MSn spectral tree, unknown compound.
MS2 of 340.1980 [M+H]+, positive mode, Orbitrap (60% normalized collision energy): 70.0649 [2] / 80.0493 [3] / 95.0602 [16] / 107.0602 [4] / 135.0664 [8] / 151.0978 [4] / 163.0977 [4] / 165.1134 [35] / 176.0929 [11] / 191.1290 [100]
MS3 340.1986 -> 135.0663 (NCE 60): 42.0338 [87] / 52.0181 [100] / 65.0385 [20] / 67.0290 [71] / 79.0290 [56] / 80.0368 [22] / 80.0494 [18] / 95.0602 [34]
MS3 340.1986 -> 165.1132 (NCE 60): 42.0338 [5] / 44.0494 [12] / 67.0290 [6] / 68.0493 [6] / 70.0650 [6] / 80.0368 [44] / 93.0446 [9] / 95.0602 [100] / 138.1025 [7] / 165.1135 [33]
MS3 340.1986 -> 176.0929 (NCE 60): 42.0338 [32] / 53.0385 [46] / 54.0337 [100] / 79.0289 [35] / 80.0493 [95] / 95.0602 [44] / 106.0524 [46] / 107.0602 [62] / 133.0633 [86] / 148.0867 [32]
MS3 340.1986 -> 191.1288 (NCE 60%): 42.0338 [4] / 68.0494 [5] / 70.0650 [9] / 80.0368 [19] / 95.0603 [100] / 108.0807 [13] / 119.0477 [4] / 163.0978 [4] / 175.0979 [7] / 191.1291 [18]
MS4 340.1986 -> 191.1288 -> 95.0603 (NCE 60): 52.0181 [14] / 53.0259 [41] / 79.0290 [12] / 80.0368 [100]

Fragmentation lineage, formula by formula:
C16H22N9+ -(C10H15N5)-> C6H7N4+
C16H22N9+ -(C8H9N5)-> C8H13N4+
C16H22N9+ -(C8H12N4)-> C8H10N5+
C16H22N9+ -(C6H7N5)-> C10H15N4+
Question: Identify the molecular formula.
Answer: C16H21N9
Question: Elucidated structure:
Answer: Cc1nnc2ccc(N3CCN(c4cc(N(C)C)ncn4)CC3)nn12
